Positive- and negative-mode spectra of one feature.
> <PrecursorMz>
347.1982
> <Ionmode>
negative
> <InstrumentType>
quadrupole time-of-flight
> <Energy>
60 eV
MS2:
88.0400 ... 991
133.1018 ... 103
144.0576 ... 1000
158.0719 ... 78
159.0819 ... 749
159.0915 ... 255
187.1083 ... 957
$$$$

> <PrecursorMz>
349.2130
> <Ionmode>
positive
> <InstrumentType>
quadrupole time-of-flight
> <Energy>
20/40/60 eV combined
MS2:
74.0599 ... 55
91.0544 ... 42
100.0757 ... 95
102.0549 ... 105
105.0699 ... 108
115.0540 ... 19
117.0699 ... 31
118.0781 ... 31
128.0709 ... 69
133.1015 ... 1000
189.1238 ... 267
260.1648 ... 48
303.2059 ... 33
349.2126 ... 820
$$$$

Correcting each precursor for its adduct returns 348.2055 from 347.1982 as [M-H]-; 348.2057 from 349.2130 as [M+H]+.
Formula	C19H28N2O4
Fragments	from the [M+H]+ precursor, 189.1238 C8H17N2O3+, 133.1015 C10H13+, 105.0699 C8H9+, 102.0549 C4H8NO2+, 100.0757 C5H10NO+
Smiles	Cc1cc(C)c(CC(=O)N2CCOC(CN(C)CC(=O)O)C2)c(C)c1
Name	2-[methyl({4-[2-(2,4,6-trimethylphenyl)acetyl]morpholin-2-yl}methyl)amino]acetic acid
